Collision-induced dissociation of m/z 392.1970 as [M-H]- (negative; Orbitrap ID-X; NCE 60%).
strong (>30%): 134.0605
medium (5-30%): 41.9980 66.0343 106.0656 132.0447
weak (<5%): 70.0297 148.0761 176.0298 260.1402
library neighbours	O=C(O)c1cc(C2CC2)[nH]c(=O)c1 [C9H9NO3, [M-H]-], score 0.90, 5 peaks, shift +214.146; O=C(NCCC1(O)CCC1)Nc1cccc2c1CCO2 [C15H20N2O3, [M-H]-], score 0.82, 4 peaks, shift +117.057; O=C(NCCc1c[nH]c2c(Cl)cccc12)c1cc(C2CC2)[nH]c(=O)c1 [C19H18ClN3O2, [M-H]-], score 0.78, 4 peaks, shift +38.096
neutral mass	393.2052
candidate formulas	C16H24FN9O2 (+1.5 ppm), C23H27N3O3 (-2.5 ppm), C14H29FN7O3P (-2.7 ppm), C16H32N3O6P (+3.6 ppm), C20H37Cl2NS (+4.8 ppm); 33 CHNOPSFCl formulas within 5 ppm
formula	C23H27N3O3
precursor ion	C23H26N3O3-
diagnostic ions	41.9980 = cyanate
groups	amide; benzene ring; pyridine; piperidine
smiles	O=C(NC1CCN(C(=O)CCc2ccccc2)CC1)c1cc(C2CC2)[nH]c(=O)c1
